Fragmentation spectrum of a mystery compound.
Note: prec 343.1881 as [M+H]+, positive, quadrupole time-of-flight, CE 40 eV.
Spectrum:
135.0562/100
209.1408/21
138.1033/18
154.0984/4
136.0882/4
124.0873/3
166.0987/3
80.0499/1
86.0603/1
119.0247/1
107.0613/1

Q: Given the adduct [M+H]+, what is the neutral mass? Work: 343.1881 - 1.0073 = 342.1808 Da.
Elemental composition C17H22N6O2 (+1.2 ppm, RDBE 10), picked from 44 formulas within 10 ppm.
How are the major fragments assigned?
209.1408 C10H17N4O+, loss of C7H6N2O
154.0984 C7H12N3O+, loss of C10H11N3O
138.1033 C7H12N3+, loss of C10H11N3O2
136.0882 C7H10N3+, loss of C10H13N3O2
135.0562 C7H7N2O+, loss of C10H16N4O
124.0873 C6H10N3+, loss of C11H13N3O2
Fragments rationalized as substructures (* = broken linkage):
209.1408 *N1CCOC(c2ccnc(N(C)C)n2)C1
154.0984 *OC(*)c1ccnc(N(C)C)n1
138.1033 *C(*)c1ccnc(N(C)C)n1
136.0882 *C(*)c1ccnc(N(C)C)n1
Assigned: 2-[2-(dimethylamino)pyrimidin-4-yl]-N-(6-methylpyridin-3-yl)morpholine-4-carboxamide / C17H22N6O2 / Cc1ccc(NC(=O)N2CCOC(c3ccnc(N(C)C)n3)C2)cn1
